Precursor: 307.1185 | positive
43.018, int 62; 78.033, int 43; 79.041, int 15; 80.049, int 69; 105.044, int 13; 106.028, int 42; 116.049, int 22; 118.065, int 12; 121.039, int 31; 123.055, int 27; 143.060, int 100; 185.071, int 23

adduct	[M+H]+
formula	C17H14N4O2
precursor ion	C17H15N4O2+
smiles	CC(=O)c1ccc2[nH]cc(C=NNC(=O)c3ccncc3)c2c1
instrument	Orbitrap ID-X
collision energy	NCE 60
